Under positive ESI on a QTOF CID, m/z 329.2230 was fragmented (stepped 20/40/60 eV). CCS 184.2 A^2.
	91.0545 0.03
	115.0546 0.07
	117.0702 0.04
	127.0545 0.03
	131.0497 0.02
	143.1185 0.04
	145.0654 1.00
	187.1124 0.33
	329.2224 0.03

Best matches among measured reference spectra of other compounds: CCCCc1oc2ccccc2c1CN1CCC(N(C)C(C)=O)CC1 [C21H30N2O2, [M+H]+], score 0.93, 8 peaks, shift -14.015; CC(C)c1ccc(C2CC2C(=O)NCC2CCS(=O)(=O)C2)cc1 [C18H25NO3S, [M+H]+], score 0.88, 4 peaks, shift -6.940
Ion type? [M+H]+
Candidate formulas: C15H31F3N2S (-0.9 ppm), C11H30FN6O2P (+1.6 ppm), C20H28N2O2 (+2.0 ppm), C10H29FN8OS (-3.6 ppm); 19 CHNOPSFCl formulas within 10 ppm
What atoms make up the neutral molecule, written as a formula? C20H28N2O2
PRECURSOR_FORMULA: C20H29N2O2+
Which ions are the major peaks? 187.1124 C13H15O+; 145.0654 C10H9O+; 115.0546 C9H7+
Which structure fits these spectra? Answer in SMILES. CCCCc1oc2ccccc2c1CN1CCC(NC(C)=O)CC1
